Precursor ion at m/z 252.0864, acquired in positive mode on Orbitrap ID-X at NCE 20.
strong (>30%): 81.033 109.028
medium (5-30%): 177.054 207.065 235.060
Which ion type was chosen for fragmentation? [M+NH4]+
Which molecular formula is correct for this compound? C12H10O5
Looking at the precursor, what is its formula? C12H14NO5+
Which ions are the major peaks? 235.060 C12H11O5+; 207.065 C11H11O4+; 177.054 C10H9O3+; 109.028 C6H5O2+; 81.033 C5H5O+
Chemical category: Organooxygen compounds
Structural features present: aldehyde; furan
Give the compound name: Cirsiumaldehyde
Enter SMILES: O=Cc1ccc(COCc2ccc(C=O)o2)o1
